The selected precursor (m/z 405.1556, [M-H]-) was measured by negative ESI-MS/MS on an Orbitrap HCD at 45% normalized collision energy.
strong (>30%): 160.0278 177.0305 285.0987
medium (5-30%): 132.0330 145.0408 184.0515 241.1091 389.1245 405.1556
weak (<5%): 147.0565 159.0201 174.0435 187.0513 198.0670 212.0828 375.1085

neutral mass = 406.1641
candidate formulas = C13H28ClFN4O7 (-0.4 ppm), C14H27Cl2F3N6 (+0.6 ppm), C22H22N4O4 (-3.0 ppm), C15H28ClN6O3P (-5.0 ppm); 73 CHNOPSFCl formulas within 5 ppm
formula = C22H22N4O4
precursor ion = C22H21N4O4-
smiles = COc1ccnc2[nH]cc(C(=O)C(=O)N3CCN(C(=O)c4ccccc4)CC3C)c12
